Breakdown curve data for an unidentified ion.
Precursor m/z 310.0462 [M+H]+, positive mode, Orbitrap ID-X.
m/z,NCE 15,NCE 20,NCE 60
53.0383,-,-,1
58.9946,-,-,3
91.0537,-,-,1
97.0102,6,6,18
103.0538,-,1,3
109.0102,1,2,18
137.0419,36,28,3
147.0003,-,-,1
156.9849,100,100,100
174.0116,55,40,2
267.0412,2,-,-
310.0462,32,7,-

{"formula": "C15H13ClFNOS", "smiles": "O=C(NCC1(c2cccs2)CC1)c1c(F)cccc1Cl"}
